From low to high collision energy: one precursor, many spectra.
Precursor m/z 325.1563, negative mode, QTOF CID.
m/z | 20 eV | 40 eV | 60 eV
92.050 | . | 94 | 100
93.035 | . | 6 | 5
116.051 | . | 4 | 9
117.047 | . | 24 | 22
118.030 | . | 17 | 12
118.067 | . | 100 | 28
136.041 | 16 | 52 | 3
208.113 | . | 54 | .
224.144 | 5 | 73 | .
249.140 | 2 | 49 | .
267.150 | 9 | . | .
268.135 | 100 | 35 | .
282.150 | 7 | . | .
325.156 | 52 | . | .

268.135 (C17H18NO2-) rules the low-energy spectrum, and 92.050 (C6H6N-) rules the high-energy one.
State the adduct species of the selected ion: [M-H]-. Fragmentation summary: 268.135 C17H18NO2-; 224.144 C16H18N-; 136.041 C7H6NO2-; 118.030 C7H4NO-; 92.050 C6H6N-. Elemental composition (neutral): C19H22N2O3. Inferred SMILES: CC(CCc1ccccc1)NC(=O)COc1ccccc1C(N)=O.
